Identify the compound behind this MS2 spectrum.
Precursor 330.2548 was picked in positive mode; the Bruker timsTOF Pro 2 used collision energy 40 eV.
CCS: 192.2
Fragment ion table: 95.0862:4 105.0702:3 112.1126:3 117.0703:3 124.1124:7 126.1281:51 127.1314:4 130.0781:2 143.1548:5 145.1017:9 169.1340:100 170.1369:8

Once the [M+H]+ adduct is accounted for, M = 330.2548 - 1.0073 = 329.2475 Da.
8 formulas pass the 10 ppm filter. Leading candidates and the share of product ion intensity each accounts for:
C17H32FN3O2 -1.0 ppm, 87%
C20H31N3O +2.5 ppm, 94%
C17H35N3OS -7.8 ppm, 86%
Selected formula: C20H31N3O (error +2.5 ppm, RDBE 7).
The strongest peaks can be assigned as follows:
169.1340 C9H17N2O+, loss of C11H15N
145.1017 C11H13+, loss of C9H19N3O
143.1548 C8H19N2+, loss of C12H13NO
126.1281 C8H16N+, loss of C12H16N2O
124.1124 C8H14N+, loss of C12H18N2O
95.0862 C7H11+, loss of C13H21N3O
Proposed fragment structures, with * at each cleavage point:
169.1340 *C(=O)NCC1CCCCN(C)C1
145.1017 *C1CC(c2ccccc2C)C1
143.1548 *NCC1CCCCN(C)C1
126.1281 *CC1CCCCN(C)C1
Identified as 1-[(1-methylazepan-3-yl)methyl]-3-[(1r,3r)-3-(2-methylphenyl)cyclobutyl]urea (C20H31N3O); SMILES: c1cccc(C)c1C1CC(NC(=O)NCC2CCCCN(C)C2)C1
